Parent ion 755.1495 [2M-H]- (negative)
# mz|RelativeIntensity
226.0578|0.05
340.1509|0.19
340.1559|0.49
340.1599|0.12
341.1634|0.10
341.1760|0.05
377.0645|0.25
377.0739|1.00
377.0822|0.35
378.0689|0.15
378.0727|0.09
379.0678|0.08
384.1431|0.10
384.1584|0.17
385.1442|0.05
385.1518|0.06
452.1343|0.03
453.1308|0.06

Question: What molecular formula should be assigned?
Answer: C19H14N4O3S
Question: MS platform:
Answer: Bruker timsTOF Pro 2
Question: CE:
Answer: 40 eV
Question: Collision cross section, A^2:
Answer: 259.8
